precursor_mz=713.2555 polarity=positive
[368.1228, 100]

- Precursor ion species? [2M+Na]+
- Predicted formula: C17H19N3O5
- Key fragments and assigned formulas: 368.1228 C17H19N3NaO5+
- Instrument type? Bruker timsTOF Pro 2
- CE: 20/40/60 eV combined
- CCS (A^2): 251.6
